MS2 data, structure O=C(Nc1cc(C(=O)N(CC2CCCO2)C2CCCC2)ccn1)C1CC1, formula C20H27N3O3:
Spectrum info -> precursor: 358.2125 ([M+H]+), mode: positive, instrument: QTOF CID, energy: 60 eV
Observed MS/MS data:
strong (>30%): 121.0406 138.0672 222.1245 93.0454
medium (5-30%): 139.0512 94.0532 95.0607 189.0674 194.1296 161.0718 192.1142 150.0673
Collision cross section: 194.5
